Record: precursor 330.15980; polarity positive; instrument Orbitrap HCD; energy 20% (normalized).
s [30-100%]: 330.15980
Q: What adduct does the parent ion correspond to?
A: [M+H]+
Q: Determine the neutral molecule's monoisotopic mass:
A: 329.1528
Q: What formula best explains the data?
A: C21H19N3O
Q: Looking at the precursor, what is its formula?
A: C21H20N3O+
Q: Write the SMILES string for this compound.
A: c1ccc(Nc2nc3ccccc3n2CCOc2ccccc2)cc1
